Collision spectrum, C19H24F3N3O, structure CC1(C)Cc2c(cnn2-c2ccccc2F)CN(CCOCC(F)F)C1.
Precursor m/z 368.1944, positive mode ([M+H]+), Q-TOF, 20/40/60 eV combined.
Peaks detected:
115.055:0.07
162.072:0.19 (C7H10F2NO+)
172.056:0.06
174.059:0.12
189.083:0.87
245.146:0.07
368.195:1.00 (C19H25F3N3O+)
